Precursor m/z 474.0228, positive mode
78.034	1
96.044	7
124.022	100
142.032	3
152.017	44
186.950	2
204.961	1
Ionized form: [M+H]+. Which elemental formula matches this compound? C19H16BrN5O3S. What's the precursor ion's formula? C19H17BrN5O3S+. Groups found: ester; amide; thioether; benzene ring; pyridine; pyrazole; aryl bromide. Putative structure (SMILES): c1nn(C)c(C(=O)Oc2cccc(C=NNC(=O)CSc3ccccn3)c2)c1Br. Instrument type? Orbitrap ID-X. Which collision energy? NCE 60.
